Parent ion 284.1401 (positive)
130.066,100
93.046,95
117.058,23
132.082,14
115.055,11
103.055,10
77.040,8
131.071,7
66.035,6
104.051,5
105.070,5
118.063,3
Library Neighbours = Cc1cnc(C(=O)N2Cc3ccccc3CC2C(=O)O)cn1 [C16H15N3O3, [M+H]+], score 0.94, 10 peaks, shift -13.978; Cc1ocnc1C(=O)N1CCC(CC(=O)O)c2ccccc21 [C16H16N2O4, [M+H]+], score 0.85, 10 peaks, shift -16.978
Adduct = [M+H]+
Formula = C16H17N3O2
Fragments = 132.082 C9H10N+; 130.066 C9H8N+; 117.058 C8H7N+; 115.055 C9H7+; 93.046 C5H5N2+
Diagnostic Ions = 77.040 = phenyl
Smiles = c1ccc2c(c1)CC(OC)CN2C(=O)c1cnc(C)cn1
Instrument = Bruker timsTOF Pro 2
Collision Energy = 60 eV
Ccs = 160.8
